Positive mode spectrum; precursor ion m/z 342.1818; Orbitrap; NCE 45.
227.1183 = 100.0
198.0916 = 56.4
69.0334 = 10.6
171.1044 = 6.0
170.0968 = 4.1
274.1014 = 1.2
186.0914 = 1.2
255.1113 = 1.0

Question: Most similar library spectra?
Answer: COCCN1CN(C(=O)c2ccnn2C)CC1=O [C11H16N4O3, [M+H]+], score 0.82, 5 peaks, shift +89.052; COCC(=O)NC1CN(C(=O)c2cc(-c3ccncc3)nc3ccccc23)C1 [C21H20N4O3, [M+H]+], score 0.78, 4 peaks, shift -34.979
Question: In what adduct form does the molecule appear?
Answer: [M+H]+
Question: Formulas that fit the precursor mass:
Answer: C12H23N9OS (-0.3 ppm), C11H25ClFN7O2 (+0.9 ppm), C19H23N3O3 (+1.7 ppm), C17H28NO4P (-3.1 ppm), C16H27ClF3NO (+3.5 ppm); 20 CHNOPSFCl formulas within 5 ppm
Question: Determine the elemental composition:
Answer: C19H23N3O3
Question: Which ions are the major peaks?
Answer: 227.1183 C14H15N2O+, 198.0916 C13H12NO+, 171.1044 C12H13N+, 170.0968 C12H12N+, 69.0334 C4H5O+
Question: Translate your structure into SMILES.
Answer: CCc1nc2ccccc2c(C(=O)NCC(=O)N2CCOCC2)c1C
